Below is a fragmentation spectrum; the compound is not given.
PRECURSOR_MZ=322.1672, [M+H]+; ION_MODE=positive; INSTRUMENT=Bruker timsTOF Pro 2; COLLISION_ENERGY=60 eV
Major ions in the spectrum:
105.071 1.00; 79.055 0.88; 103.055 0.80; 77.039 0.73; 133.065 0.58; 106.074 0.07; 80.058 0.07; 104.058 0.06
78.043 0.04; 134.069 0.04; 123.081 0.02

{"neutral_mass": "321.1590", "precursor_ion": "C18H20N5O+", "fragments": "105.071 C8H9+; 103.055 C8H7+; 79.055 C6H7+", "diagnostic_ions": "77.039 = phenyl", "formula": "C18H19N5O", "rdbe": "12", "groups": "amide, aniline nitrogen, nitrile, benzene ring, piperazine", "name": "5-[4-(4-ethylbenzoyl)piperazin-1-yl]pyrazine-2-carbonitrile", "smiles": "CCc1ccc(C(=O)N2CCN(c3cnc(C#N)cn3)CC2)cc1"}
